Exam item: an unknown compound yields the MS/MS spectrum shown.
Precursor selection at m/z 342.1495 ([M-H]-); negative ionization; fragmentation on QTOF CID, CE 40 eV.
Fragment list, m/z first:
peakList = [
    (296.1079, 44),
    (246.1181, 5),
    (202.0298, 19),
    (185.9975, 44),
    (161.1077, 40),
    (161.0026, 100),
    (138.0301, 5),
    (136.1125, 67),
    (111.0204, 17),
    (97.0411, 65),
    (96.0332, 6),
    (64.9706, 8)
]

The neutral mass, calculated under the [M-H]- assumption, is 342.1495 + 1.0073 = 343.1568 Da.
50 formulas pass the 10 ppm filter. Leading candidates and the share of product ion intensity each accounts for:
C15H25N3O4S +0.6 ppm, 96%
C18H22ClN5 +1.2 ppm, 93%
C15H23ClFN5O -2.2 ppm, 94%
C13H27FNO6P +2.3 ppm, 92%
C16H26NO5P +5.6 ppm, 92%
Fragment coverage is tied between C15H25N3O4S and C15H23ClFN5O; the assignment is C15H25N3O4S (+0.6 ppm, RDBE 5).
Fragment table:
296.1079 C13H18N3O3S-, loss of ethanol (C2H6O)
246.1181 C11H20NO3S-, loss of C4H4N2O
185.9975 C5H4N3O3S-, loss of C10H20O
161.0026 C4H5N2O3S-, loss of C11H19NO
136.1125 C9H14N-, loss of C6H10N2O4S
97.0411 C4H5N2O-, loss of C11H19NO3S
96.0332 C4H4N2O-, loss of C11H20NO3S
64.9706 HO2S-, loss of C15H23N3O2
Assign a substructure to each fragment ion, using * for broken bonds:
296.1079 *C1CC(NS(=O)(=O)c2c(N)noc2C)C12CCCCC2
246.1181 *S(=O)(=O)NC1CC(OCC)C12CCCCC2
185.9975 *C(*)NS(=O)(=O)c1c(N)noc1C
161.0026 *S(=O)(=O)c1c(N)noc1C
The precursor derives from 3-amino-N-{3-ethoxyspiro[3.5]nonan-1-yl}-5-methyl-1,2-oxazole-4-sulfonamide (C15H25N3O4S), SMILES CCOC1CC(NS(=O)(=O)c2c(N)noc2C)C12CCCCC2.
